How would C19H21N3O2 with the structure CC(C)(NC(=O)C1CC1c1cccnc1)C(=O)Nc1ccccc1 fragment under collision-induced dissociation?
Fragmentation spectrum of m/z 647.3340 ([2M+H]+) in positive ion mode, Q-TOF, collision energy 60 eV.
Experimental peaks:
STRONG (> 30 %) at m/z 146.061 [C9H8NO+]; 203.117 [C12H15N2O+].
MEDIUM (5–30 %) at m/z 139.053; 118.066 [C8H8N+].
WEAK (≤ 5 %) at m/z 231.111 [C13H15N2O2+].
